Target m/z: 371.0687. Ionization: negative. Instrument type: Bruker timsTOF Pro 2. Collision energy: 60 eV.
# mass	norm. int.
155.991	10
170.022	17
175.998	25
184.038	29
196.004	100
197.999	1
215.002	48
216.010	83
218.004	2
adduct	[M-H]-
neutral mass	372.0755
precursor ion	C16H14F3N2O3S-
formula	C16H15F3N2O3S
groups	carboxylic acid, amide, pyridine, piperidine, thiophene, trifluoromethyl
smiles	Cc1c(C(=O)N2CCCC(C(=O)O)C2)sc2nc(C(F)(F)F)ccc12
